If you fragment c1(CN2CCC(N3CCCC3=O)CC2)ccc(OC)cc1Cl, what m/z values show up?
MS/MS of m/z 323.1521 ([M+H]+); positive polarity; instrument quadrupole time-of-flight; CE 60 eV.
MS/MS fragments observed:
MAJOR [>30%]: 91.0546 / 155.0265
MODERATE [5-30%]: 77.0389 / 105.0339 / 112.0079 / 125.0160
Ion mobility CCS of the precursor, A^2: 174.2
